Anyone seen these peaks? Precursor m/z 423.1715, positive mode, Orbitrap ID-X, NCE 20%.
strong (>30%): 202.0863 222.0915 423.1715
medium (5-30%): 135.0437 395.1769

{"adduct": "[M+H-H2O]+", "formula": "C27H24N2O4", "fragments": "395.1769 C26H23N2O2+; 222.0915 C15H12NO+; 202.0863 C12H12NO2+; 135.0437 C8H7O2+", "rdbe": "17", "smiles": "c1cc(C)ccc1C1(O)C(=O)N(Cc2nc(-c3ccc(OC)cc3)oc2C)c2ccccc21"}
